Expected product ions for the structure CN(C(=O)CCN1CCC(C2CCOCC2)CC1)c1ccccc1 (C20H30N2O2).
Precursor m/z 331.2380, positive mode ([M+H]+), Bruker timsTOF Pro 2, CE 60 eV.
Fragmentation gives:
strong (>30%): 70.0656 [C4H8N+] 96.0810 [C6H10N+] 182.1543 [C11H20NO+]
medium (5-30%): 67.0545 [C5H7+] 77.0388 [C6H5+] 79.0547 [C6H7+] 81.0705 [C6H9+] 91.0544 [C7H7+] 93.0702 [C7H9+] 95.0858 [C7H11+] 98.0968 [C6H12N+] 105.0700 [C8H9+] 107.0856 [C8H11+] 109.1016 [C8H13+] 122.0962 [C8H12N+] 152.1439 [C10H18N+] 154.1231 [C9H16NO+]
weak (<5%): 82.0655 [C5H8N+] 94.0652 [C6H8N+] 136.1122 [C9H14N+]
CCS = 190.1
